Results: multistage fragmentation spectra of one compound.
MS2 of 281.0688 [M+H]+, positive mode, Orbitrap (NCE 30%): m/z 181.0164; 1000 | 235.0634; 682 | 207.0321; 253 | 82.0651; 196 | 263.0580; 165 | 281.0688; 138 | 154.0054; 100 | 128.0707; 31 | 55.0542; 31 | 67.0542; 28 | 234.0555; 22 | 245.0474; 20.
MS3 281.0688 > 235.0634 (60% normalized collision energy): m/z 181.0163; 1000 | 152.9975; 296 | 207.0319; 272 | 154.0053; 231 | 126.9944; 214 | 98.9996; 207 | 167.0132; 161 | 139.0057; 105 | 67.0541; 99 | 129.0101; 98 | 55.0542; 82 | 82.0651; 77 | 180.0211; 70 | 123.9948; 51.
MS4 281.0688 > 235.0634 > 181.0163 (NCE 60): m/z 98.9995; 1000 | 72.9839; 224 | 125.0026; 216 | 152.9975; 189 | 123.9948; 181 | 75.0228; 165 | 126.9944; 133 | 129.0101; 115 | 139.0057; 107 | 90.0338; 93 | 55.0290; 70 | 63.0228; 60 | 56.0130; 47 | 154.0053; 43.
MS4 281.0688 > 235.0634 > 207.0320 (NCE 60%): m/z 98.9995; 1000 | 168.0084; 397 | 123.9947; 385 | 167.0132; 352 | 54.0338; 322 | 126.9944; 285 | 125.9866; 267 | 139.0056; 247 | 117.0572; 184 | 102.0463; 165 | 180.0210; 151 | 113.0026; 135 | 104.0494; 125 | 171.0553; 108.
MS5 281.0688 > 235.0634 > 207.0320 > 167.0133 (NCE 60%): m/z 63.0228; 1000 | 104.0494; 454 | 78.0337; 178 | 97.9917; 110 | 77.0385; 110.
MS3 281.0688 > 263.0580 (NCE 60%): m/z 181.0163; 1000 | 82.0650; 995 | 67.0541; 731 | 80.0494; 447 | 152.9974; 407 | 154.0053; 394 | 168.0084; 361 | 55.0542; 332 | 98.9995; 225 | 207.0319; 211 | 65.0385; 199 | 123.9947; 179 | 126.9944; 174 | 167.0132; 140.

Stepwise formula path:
C13H14ClN2O3+ -(CH2O2)-> C12H12ClN2O+ -(C4H6)-> C8H6ClN2O+
C13H14ClN2O3+ -(CH2O2)-> C12H12ClN2O+ -(C2H4)-> C10H8ClN2O+ -(C2H2N)-> C8H6ClNO+
C13H14ClN2O3+ -(H2O)-> C13H12ClN2O2+
{"formula": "C13H13ClN2O3", "smiles": "O=C(O)C1CCN(c2noc3ccc(Cl)cc23)CC1"}
